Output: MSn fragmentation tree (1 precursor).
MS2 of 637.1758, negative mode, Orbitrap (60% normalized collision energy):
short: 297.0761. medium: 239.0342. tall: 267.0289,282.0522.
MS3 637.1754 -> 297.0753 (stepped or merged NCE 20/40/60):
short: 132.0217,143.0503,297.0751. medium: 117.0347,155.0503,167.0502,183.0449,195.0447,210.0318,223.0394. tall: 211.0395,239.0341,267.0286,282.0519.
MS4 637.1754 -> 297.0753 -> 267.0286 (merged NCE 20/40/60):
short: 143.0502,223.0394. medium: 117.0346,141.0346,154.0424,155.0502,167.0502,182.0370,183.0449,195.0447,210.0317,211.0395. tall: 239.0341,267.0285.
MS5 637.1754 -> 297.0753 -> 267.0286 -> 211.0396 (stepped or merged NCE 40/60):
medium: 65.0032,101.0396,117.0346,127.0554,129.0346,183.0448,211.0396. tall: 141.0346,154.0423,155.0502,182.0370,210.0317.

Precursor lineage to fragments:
C29H33O16- -(C12H20O11)-> C17H13O5- -(C2H6)-> C15H7O5- -(C2O2)-> C13H7O3-
ADDUCT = [M+HCOO]-
FORMULA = C28H32O14
SMILES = C1(O)C(O)C(COC2OCC(O)(CO)C2O)OC(Oc2ccc3c(=O)c(-c4ccc(OC)cc4)coc3c2OC)C1O
